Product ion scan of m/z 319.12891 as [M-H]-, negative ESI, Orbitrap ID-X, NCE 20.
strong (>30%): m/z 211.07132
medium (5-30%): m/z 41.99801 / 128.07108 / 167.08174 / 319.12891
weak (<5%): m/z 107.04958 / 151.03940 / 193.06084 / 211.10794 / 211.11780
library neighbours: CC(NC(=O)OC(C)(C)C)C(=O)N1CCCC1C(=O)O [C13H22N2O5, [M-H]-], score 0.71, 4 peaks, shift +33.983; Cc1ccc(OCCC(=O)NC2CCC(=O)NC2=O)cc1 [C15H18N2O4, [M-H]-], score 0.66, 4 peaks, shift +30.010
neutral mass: 320.1372
candidate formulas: C16H20N2O5 (-3.2 ppm), C16H26ClFOS (-4.7 ppm), C11H24Cl2F2N4 (+4.9 ppm); 23 CHNOPSFCl formulas within 5 ppm
formula: C16H20N2O5
groups: carboxylic acid; amide; carbamate; benzene ring; pyrrolidine
smiles: CC1(C(=O)O)CCCN1C(=O)CNC(=O)OCc1ccccc1
